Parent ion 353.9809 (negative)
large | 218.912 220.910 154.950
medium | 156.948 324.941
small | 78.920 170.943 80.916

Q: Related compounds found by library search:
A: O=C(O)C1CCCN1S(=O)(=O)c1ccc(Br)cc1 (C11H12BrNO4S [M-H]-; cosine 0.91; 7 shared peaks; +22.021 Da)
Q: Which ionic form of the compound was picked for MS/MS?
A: [M-H]-
Q: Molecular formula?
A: C14H14BrNO3S
Q: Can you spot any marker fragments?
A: 78.920 = bromide
Q: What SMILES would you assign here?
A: CCOc1ccc(NS(=O)(=O)c2ccc(Br)cc2)cc1
Q: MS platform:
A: Bruker timsTOF Pro 2
Q: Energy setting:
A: 40 eV
Q: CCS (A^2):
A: 174.7
